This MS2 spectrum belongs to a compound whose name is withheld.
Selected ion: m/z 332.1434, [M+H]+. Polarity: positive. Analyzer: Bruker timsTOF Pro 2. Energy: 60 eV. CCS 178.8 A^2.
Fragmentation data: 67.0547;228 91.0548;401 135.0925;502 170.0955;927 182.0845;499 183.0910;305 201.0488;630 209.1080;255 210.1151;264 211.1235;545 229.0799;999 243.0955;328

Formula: C17H21N3O2S
Smiles: CON(C)C(=O)CSc1nc2c(n1-c1ccccc1)CCCC2
